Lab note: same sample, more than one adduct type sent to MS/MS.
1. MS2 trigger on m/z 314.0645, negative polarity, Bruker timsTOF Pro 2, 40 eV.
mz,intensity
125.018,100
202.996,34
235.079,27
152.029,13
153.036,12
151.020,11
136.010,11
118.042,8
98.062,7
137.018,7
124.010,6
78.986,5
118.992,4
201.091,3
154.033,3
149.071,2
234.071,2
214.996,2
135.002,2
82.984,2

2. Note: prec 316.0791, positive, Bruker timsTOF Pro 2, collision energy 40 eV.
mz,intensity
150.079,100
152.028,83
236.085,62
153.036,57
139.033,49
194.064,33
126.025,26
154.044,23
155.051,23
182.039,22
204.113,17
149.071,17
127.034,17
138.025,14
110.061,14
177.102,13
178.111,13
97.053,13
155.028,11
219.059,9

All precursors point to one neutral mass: 315.0718 from 314.0645 as [M-H]-, 315.0718 from 316.0791 as [M+H]+.
Q: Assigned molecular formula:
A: C12H17N3O3S2
Q: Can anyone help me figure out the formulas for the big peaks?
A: from the [M-H]- precursor, 235.079 C11H13N3OS-, 202.996 C6H7N2O2S2-, 152.029 C6H6N3S-, 136.010 C6H4N2S-, 125.018 C5H5N2S-
Q: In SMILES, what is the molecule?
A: CS(=O)(=O)Nc1nc2c(s1)CN(C(=O)CC1CC1)CC2
